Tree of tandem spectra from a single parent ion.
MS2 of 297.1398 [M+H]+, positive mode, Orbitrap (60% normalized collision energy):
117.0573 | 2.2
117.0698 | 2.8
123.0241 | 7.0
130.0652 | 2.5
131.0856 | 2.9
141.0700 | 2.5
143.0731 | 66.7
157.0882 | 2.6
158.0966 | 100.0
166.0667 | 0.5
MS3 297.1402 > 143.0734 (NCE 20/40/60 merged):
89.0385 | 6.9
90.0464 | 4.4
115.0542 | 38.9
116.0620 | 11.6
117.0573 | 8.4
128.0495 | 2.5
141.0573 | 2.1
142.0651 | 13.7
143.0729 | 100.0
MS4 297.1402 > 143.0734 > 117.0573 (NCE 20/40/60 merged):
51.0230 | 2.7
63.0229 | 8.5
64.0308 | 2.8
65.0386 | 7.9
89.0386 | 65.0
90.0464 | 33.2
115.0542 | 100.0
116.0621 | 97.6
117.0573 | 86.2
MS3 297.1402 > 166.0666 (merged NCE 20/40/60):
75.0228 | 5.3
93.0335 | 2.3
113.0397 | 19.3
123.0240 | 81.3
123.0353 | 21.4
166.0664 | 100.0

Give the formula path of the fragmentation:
C18H18FN2O+ -(C8H9FNO)-> C10H9N+ -(C2H2)-> C8H7N+
C18H18FN2O+ -(C9H9N)-> C9H9FNO+
Give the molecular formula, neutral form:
C18H17FN2O
Tentative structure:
Cc1[nH]c2ccccc2c1CCNC(=O)c1ccccc1F
